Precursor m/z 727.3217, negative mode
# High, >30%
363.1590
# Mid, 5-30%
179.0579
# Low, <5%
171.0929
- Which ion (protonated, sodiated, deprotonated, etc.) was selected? [2M-H]-
- Anyone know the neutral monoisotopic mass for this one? 364.1648
- Determine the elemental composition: C19H20N6O2
- Major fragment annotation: 179.0579 C7H7N4O2-, 171.0929 C11H11N2-
- Unsaturation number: 13
- Candidate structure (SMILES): Cn1c(N2CCC(c3nc4ccccc4[nH]3)CC2)c(C#N)c(=O)n(C)c1=O
- Instrument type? Bruker timsTOF Pro 2
- Energy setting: 20/40/60 eV combined
- Collision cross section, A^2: 273.4
